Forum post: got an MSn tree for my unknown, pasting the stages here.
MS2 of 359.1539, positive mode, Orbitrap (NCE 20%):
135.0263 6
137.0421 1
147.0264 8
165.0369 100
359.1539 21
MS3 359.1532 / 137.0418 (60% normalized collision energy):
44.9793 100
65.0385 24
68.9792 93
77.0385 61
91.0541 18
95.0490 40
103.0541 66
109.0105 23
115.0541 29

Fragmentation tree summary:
C18H23N4O2S+, minus C10H14N4O2 gives C8H9S+
adduct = [M+H]+
formula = C18H22N4O2S
smiles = CCSc1ccccc1C(=O)N1CCC(n2cc(NC(C)=O)cn2)C1
